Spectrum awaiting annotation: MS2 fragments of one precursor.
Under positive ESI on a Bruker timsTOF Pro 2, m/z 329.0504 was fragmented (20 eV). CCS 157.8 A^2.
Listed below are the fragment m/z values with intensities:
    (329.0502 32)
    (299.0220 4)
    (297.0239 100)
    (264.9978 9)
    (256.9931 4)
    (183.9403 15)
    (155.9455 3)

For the [M+H]+ case the neutral comes to 329.0504 - 1.0073 = 328.0431 Da.
Elemental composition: C13H17BrN2O3, +2.6 ppm, RDBE 6.
Fragments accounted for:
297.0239 C12H14BrN2O2+, loss of methanol (CH4O)
264.9978 C11H10BrN2O+, loss of C2H8O2
256.9931 C9H10BrN2O2+, loss of C4H8O
183.9403 C6H3BrNO+, loss of C7H15NO2
Suggested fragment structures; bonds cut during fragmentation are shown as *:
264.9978 *CC1CC(*)CN1C(=O)c1ncccc1Br
183.9403 *C(=O)c1ncccc1Br
Answer: C13H17BrN2O3, C1(COC)CC(OC)CN1C(=O)c1ncccc1Br
